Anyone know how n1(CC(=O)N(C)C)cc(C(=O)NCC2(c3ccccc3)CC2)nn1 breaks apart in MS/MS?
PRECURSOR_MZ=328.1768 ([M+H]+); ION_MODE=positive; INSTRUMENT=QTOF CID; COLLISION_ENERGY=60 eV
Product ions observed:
77.0390 164
82.0294 61
86.0609 92
91.0548 999
103.0547 678
115.0551 224
116.0621 288
127.0557 74
128.0623 118
129.0702 118
131.0861 100
167.0724 27
